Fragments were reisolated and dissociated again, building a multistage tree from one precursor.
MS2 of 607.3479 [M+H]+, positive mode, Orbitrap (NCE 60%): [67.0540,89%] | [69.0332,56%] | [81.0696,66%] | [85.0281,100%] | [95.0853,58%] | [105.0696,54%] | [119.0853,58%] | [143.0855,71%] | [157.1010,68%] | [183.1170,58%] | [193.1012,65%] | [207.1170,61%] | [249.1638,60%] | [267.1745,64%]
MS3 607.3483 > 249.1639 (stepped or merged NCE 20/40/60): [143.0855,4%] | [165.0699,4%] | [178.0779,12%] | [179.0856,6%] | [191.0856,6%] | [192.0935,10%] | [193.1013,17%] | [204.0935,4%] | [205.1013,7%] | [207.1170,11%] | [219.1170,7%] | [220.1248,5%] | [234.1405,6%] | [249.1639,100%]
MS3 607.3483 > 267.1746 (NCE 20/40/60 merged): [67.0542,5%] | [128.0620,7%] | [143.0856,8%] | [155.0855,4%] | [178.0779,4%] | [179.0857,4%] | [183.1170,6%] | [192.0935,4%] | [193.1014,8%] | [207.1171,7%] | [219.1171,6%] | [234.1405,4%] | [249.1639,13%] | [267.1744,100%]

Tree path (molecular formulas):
C33H51O10+ -(C14H30O10)-> C19H21+
C33H51O10+ -(C14H28O9)-> C19H23O+
Q: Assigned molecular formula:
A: C33H50O10
Q: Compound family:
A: Steroidal glycosides
Q: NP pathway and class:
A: Terpenoids / Steroids / Ergostane steroids
Q: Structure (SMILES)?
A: C(CC(=C)COC1OC(CO)C(O)C(O)C1O)C1=C(C)C2C(CC3C4CC=C5CC(O)CC(O)C5(C)C4C(O)CC32C)O1
Q: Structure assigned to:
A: (1beta,3beta,9xi,11alpha,14xi)-1,3,11-Trihydroxyfurosta-5,20(22),25-trien-27-yl beta-D-glucopyranoside
